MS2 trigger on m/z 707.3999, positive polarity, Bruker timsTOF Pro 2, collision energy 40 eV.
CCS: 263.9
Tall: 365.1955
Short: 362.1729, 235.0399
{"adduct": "[2M+Na]+", "neutral_mass": "342.2056", "formula": "C19H26N4O2", "fragments": "365.1955 C19H26N4NaO2+", "rdbe": "9"}
